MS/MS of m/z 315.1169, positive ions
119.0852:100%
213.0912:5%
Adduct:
[M+H]+
Determine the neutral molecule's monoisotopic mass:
314.1089
What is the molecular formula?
C17H18N2O2S
For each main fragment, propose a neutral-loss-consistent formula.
119.0852 C9H11+
Can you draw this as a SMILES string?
Cc1ccc(C)c(CSC2=NCCN2C(=O)c2ccco2)c1
Instrument:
Orbitrap ID-X
Collision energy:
30% (normalized)
